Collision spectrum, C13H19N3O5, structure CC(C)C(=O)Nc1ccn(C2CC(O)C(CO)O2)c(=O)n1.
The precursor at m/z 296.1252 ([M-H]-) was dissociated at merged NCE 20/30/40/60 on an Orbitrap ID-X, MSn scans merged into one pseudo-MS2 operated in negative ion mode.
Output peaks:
+++, over 30%: m/z 91.0301 [C5H3N2-],163.0875,253.1187 [C12H17N2O4-]
++, 5 to 30%: m/z 41.9980 [CNO-],66.0348 [C4H4N-],93.0457 [C5H5N2-],107.0614 [C6H7N2-],135.0563 [C7H7N2O-],136.0767,296.1240 [C13H18N3O5-]
+, up to 5%: m/z 64.0066 [C3N2-],117.0457 [C7H5N2-]
